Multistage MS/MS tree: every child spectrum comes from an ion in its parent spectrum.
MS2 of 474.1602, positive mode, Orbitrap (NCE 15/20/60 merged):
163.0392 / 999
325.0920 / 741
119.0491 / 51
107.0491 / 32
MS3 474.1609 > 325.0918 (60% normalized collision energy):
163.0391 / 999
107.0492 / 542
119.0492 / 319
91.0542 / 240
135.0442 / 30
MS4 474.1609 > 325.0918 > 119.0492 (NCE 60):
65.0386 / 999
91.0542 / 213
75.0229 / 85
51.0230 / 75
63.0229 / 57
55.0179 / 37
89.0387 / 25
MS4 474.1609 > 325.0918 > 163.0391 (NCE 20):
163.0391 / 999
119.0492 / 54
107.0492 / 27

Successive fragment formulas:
C20H28NO12+ -(C5H11NO4)-> C15H17O8+ -(C7H10O7)-> C8H7O+
C20H28NO12+ -(C5H11NO4)-> C15H17O8+ -(C6H10O5)-> C9H7O3+
- Which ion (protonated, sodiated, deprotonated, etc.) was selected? [M+NH4]+
- What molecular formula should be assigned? C20H24O12
- Ontology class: Phenylpropanoids and polyketides > Coumarins and derivatives > Coumarin glycosides
- Translate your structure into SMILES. O=c1ccc2ccc(OC3OC(COC4OCC(O)C(O)C4O)C(O)C(O)C3O)cc2o1
- Which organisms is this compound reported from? Stellera chamaejasme
